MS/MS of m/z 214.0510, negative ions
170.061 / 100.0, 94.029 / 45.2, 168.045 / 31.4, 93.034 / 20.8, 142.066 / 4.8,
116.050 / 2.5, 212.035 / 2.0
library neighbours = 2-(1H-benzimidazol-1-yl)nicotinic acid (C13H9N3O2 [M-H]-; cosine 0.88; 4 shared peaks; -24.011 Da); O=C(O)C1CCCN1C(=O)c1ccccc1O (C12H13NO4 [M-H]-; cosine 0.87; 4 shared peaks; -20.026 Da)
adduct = [M-H]-
formula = C12H9NO3
precursor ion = C12H8NO3-
neutral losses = CO2 (carbon dioxide) to 170.061, CH2O2 (formic acid (or H2O + CO)) to 168.045
smiles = O=C(O)c1ccncc1Oc1ccccc1
instrument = Orbitrap ID-X
collision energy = NCE 15/20/60 merged
